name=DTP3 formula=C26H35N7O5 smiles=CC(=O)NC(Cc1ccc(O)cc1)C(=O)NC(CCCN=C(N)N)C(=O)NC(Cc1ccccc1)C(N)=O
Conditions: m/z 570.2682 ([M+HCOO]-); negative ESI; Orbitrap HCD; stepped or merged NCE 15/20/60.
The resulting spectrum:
**30-100%** 524.261 [C26H34N7O5-]
**5-30%** 242.129 [C14H16N3O-], 211.120 [C9H15N4O2-], 388.019, 119.050 [C8H7O-], 259.156 [C14H19N4O-], 187.120 [C7H15N4O2-], 130.098
